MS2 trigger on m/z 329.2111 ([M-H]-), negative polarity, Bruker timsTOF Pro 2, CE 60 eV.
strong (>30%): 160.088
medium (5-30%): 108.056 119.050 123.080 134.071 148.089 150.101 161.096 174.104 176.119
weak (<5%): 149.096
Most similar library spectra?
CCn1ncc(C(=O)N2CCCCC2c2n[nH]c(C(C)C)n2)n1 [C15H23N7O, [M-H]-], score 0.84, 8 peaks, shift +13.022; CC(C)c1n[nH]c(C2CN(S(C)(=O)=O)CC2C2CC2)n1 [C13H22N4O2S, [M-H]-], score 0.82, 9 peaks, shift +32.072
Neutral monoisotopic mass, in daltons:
330.2168
Q: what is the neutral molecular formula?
C17H26N6O
For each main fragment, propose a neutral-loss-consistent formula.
176.119 C10H14N3-; 174.104 C10H12N3-; 160.088 C9H10N3-; 148.089 C8H10N3-; 108.056 C5H6N3-
Elucidated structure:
c1(C)nn(C)c(C)c1C(=O)N1CCCCC1c1n[nH]c(C(C)C)n1
